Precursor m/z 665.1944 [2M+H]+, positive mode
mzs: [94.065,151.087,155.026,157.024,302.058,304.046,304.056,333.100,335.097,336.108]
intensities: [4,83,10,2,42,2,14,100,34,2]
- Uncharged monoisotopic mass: 332.0928
- Neutral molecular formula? C17H17ClN2O3
- Functional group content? amide, methoxy, benzene ring, aryl chloride
- Putative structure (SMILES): CNC(=O)c1cccc(NC(=O)Cc2cc(Cl)ccc2OC)c1
- Instrument: Bruker timsTOF Pro 2
- CE: 40 eV
- CCS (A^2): 240.1
